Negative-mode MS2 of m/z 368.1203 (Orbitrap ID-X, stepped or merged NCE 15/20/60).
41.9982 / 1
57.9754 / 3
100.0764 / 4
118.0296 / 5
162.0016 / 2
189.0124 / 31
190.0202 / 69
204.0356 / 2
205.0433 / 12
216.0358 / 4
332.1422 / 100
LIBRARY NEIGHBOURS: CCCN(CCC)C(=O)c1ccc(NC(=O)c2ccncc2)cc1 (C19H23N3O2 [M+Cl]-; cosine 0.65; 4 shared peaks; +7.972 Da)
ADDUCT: [M+Cl]-
NEUTRAL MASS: 333.1511
FORMULA: C17H23N3O2S
FRAGMENTS: 332.1422 C17H22N3O2S-, 189.0124 C9H5N2OS-, 100.0764 C5H10NO-
SMILES: COc1ccc(-c2cnc(SCCNC(=O)C(C)(C)C)[nH]2)cc1
